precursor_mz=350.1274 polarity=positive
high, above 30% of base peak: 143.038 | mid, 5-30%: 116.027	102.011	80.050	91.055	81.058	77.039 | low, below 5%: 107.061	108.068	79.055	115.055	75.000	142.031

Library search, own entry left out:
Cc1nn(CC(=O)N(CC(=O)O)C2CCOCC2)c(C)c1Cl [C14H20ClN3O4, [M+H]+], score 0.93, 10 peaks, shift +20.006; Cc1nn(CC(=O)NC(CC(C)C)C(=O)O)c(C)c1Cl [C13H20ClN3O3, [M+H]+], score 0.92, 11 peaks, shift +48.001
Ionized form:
[M+H]+
So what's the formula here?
C17H20ClN3O3
Fragment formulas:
143.038 C6H8ClN2+; 108.068 C6H8N2+; 107.061 C6H7N2+; 91.055 C7H7+; 81.058 C5H7N+; 80.050 C5H6N+; 77.039 C6H5+
Hallmark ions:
91.055 = benzyl/tropylium; 77.039 = phenyl
Structure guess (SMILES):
Cc1nn(CC(=O)N2CCOc3ccccc3C2CO)c(C)c1Cl
Instrument:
Bruker timsTOF Pro 2
Collision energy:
60 eV
CCS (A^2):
182.3
